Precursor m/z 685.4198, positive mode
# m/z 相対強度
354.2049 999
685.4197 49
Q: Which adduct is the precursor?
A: [2M+Na]+
Q: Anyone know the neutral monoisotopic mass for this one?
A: 331.2147
Q: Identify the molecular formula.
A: C20H29NO3
Q: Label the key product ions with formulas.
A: 354.2049 C20H29NNaO3+
Q: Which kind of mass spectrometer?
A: Bruker timsTOF Pro 2
Q: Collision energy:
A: stepped 20/40/60 eV
Q: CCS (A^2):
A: 276.7
